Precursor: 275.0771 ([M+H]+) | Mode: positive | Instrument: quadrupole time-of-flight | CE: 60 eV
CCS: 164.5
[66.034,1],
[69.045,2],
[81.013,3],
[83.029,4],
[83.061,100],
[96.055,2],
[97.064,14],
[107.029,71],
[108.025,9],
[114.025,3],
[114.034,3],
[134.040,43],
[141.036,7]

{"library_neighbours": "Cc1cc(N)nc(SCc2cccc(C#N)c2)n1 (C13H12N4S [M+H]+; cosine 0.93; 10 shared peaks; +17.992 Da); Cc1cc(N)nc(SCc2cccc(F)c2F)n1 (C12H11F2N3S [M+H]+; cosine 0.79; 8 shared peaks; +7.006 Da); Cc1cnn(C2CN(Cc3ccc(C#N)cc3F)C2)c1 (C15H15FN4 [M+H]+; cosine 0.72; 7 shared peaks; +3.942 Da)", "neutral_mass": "274.0688", "formula": "C13H11FN4S", "rdbe": "10", "smiles": "Cc1cc(N)nc(SCc2cc(C#N)ccc2F)n1"}
